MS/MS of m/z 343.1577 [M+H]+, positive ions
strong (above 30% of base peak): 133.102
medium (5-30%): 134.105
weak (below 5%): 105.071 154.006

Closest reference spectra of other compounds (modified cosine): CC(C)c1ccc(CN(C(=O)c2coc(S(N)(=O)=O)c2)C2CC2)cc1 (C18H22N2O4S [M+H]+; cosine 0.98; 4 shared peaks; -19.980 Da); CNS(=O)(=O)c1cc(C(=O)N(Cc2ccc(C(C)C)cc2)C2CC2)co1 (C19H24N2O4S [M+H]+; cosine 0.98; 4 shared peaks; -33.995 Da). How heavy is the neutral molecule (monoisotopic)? 342.1499. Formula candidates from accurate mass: C13H22F4N4S (+0.9 ppm), C20H23ClN2O (+1.6 ppm), C10H20F6N4O2 (+4.0 ppm); 54 CHNOPSFCl formulas within 10 ppm. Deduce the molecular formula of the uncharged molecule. C20H23ClN2O. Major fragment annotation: 133.102 C10H13+; 105.071 C8H9+. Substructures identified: amide; aniline nitrogen; benzene ring; aryl chloride. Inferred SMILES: Cc1cc(C)c(CNc2ccc(C(=O)NC3CC3)c(Cl)c2)c(C)c1. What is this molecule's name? 2-chloro-N-cyclopropyl-4-{[(2,4,6-trimethylphenyl)methyl]amino}benzamide. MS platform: Bruker timsTOF Pro 2. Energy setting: 40 eV. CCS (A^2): 192.1.
